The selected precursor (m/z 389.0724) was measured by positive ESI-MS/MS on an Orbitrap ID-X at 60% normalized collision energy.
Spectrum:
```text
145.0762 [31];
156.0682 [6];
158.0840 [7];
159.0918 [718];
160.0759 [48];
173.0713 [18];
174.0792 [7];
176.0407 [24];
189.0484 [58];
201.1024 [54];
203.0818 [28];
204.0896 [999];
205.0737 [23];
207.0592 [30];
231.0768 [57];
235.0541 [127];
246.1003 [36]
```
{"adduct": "[M+H]+", "candidate_formulas": "C10H19F3O10S (+0.1 ppm), C17H11ClF2N6O (+0.1 ppm), C11H17N8O2PS2 (-0.6 ppm), C13H22Cl2F4O2S (-0.6 ppm), C19H17ClN2O3S (+0.7 ppm); 108 CHNOPSFCl formulas within 5 ppm", "formula": "C19H17ClN2O3S", "groups": "carboxylic acid; amide; benzene ring; indole; aryl chloride", "smiles": "CC(=O)Nc1cccc2c1c(Sc1ccc(Cl)cc1)c(C)n2CC(=O)O"}
